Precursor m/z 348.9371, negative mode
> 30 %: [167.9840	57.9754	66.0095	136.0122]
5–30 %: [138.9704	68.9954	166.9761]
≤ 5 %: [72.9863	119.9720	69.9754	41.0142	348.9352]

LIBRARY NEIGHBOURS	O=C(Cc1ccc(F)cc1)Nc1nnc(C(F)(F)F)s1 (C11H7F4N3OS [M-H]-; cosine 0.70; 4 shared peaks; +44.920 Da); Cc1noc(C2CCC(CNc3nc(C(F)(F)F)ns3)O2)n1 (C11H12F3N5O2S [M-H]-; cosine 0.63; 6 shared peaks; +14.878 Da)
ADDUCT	[M-H]-
FORMULA	C10H6BrF3N4S
SMILES	FC(F)(F)c1nnc2n1NC(c1ccc(Br)cc1)S2
INSTRUMENT	Orbitrap ID-X, MSn scans merged into one pseudo-MS2
COLLISION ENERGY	stepped or merged NCE 15/20/40/60
